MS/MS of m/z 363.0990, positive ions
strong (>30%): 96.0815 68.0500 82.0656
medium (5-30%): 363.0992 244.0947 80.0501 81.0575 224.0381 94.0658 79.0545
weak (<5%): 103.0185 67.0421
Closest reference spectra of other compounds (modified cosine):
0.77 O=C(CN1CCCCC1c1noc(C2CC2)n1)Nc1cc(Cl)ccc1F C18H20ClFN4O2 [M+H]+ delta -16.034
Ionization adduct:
[M+H]+
Anyone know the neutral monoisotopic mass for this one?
362.0912
Formula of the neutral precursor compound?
C15H17F3N2O3S
Looking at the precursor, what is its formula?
C15H18F3N2O3S+
Assigned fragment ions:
224.0381 C10H10NO3S+, 96.0815 C6H10N+, 82.0656 C5H8N+, 81.0575 C5H7N+, 68.0500 C4H6N+
Write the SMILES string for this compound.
c1cc(C(=O)NCC(F)(F)F)ccc1S(=O)(=O)N(CC=C)C1CC1
Instrument:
Bruker timsTOF Pro 2
Collision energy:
stepped 20/40/60 eV
Collision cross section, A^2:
180.4
